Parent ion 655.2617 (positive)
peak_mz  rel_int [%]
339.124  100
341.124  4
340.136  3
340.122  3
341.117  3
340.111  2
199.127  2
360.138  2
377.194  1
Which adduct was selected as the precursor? [2M+Na]+
Which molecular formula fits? C16H20N4OS
MS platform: Bruker timsTOF Pro 2
Collision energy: 20 eV
CCS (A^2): 261.4
